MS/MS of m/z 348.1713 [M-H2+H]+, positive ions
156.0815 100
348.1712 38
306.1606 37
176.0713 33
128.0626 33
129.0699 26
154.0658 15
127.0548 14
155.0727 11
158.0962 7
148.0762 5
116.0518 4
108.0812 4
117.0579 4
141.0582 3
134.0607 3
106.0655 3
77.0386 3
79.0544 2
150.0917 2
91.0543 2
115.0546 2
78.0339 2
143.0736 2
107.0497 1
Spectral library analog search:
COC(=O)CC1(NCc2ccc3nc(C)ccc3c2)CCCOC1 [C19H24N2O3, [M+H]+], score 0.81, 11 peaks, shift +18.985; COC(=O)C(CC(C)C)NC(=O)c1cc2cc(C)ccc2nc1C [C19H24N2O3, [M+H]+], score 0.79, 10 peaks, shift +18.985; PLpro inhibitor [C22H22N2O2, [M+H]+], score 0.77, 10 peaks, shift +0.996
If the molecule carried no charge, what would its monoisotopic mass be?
349.1790
Possible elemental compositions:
C21H23N3O2 (+1.9 ppm), C10H26ClF2N7O2 (-2.2 ppm), C17H19N9 (+9.5 ppm), C9H20F5N9 (+10.0 ppm); 40 CHNOPSFCl formulas within 10 ppm
Which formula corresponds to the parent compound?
C21H23N3O2
Annotation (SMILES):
CC(=O)Nc1cc(C(=O)NCc2cccc(N3CC=CC3)c2)ccc1C
Identify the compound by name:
N-{[3-(2,5-dihydro-1H-pyrrol-1-yl)phenyl]methyl}-3-acetamido-4-methylbenzamide
Which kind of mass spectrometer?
Bruker timsTOF Pro 2
Which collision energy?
stepped 20/40/60 eV
Collision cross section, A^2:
194.2
